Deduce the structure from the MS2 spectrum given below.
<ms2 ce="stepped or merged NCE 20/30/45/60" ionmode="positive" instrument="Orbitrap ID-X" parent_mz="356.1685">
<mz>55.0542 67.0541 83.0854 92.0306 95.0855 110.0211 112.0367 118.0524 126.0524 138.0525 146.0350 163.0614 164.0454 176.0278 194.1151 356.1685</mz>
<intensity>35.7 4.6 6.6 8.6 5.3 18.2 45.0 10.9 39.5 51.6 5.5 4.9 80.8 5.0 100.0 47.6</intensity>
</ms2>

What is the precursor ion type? [M+H]+
What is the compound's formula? C16H20F3N5O
What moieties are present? amide; tertiary amine; piperidine; pyrazole; pyrimidine; trifluoromethyl
Please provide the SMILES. CC(NC(=O)c1cc2ncccn2n1)C1CCN(CC(F)(F)F)CC1
